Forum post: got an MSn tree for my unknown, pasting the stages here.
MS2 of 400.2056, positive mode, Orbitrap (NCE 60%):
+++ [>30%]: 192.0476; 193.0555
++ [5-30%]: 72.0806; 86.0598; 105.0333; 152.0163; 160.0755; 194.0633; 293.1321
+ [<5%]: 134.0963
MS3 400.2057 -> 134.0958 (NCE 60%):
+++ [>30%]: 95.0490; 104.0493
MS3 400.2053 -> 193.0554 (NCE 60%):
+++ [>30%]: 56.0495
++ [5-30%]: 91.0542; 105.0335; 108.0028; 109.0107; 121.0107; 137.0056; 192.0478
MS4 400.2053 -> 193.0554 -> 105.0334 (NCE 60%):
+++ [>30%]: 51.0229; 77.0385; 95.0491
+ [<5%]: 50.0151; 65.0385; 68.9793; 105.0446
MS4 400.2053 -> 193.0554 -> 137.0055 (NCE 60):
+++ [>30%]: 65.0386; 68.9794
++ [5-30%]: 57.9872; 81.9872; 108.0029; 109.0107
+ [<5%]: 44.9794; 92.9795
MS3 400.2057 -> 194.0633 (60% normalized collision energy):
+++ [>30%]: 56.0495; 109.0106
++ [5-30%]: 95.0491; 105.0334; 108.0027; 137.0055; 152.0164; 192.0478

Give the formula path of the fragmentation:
C22H30N3O2S+ -(C13H18N2O2S)-> C9H12N+
C22H30N3O2S+ -(C12H19N2O)-> C10H11NOS+ -(C3H6NS)-> C7H5O+
C22H30N3O2S+ -(C12H19N2O)-> C10H11NOS+ -(C3H6N)-> C7H5OS+
C22H30N3O2S+ -(C12H18N2O)-> C10H12NOS+
1. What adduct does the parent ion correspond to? [M+H]+
2. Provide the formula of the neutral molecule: C22H29N3O2S
3. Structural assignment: O=C(CSc1ccccc1C(=O)N(C)CCN(C)c1ccccc1)NC(C)C
